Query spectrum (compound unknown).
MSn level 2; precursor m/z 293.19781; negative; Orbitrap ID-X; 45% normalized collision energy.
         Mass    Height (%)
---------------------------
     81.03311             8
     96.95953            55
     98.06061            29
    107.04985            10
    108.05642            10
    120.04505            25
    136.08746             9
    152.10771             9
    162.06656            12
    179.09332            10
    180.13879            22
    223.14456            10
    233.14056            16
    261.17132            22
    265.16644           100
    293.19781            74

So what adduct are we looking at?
[M-H]-
Uncharged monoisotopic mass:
294.2056
Formula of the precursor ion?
C15H25N4O2-
Key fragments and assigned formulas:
265.16644 C13H21N4O2-; 261.17132 C14H21N4O-; 233.14056 C12H17N4O-; 180.13879 C11H18NO-; 179.09332 C8H11N4O-; 162.06656 C8H8N3O-; 107.04985 C7H7O-; 98.06061 C5H8NO-
m/z 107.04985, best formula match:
C7H7O-
Precursor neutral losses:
C2H4 (ethylene) to 265.16644; CH4O (methanol) to 261.17132
Elemental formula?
C15H26N4O2
Determine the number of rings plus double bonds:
5
Substructures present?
amide; methoxy
Can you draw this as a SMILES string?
CCC(CC)(CNC(=O)C1(Cc2cn[nH]n2)CCC1)OC
